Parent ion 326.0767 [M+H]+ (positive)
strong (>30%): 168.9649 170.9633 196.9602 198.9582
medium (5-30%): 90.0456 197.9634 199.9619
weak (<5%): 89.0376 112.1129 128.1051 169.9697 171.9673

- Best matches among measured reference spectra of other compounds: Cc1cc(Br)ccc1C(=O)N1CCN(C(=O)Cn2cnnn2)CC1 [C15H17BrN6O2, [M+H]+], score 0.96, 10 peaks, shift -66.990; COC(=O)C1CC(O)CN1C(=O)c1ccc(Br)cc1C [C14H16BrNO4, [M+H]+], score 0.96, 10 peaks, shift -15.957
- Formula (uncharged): C15H20BrNO2
- Write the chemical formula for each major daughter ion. 196.9602 C8H6BrO+, 168.9649 C7H6Br+, 90.0456 C7H6+
- Detected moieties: amide, alcohol, benzene ring, piperidine, aryl bromide
- Canonical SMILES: Cc1cc(Br)cc(C(=O)N2CC(CO)CCC2C)c1
- Which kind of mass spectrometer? Bruker timsTOF Pro 2
- Energy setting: 40 eV
- Collision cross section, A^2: 169.0
